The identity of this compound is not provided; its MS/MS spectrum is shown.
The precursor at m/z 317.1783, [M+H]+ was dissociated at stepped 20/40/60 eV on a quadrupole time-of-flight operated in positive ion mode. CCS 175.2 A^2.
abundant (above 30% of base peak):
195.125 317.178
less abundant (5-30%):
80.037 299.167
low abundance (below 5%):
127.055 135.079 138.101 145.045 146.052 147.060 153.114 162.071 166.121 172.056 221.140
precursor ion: C17H22FN4O+
neutral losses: H2O (water) to 299.167
formula: C17H21FN4O
smiles: CCc1nnc(N2CC(O)CC2c2ccc(F)cc2)nc1CC
